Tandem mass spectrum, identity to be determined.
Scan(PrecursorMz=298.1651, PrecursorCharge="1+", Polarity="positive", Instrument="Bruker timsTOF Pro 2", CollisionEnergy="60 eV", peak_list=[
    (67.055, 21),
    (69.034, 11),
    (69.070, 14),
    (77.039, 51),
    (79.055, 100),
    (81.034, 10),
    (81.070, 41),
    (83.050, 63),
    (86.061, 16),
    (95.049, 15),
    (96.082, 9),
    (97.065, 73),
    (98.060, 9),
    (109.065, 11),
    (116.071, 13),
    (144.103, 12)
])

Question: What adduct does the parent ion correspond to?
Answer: [M+H]+
Question: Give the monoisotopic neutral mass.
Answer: 297.1576
Question: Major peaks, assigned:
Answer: 97.065 C6H9O+, 95.049 C6H7O+, 86.061 C4H8NO+, 83.050 C5H7O+, 81.070 C6H9+, 79.055 C6H7+, 77.039 C6H5+, 67.055 C5H7+
Question: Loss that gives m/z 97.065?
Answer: C9H15NO4
Question: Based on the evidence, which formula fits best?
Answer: C15H23NO5
Question: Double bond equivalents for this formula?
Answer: 5
Question: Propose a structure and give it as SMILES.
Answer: O=C(C1OCC2COCCC21)N1CCOCC12CCOC2
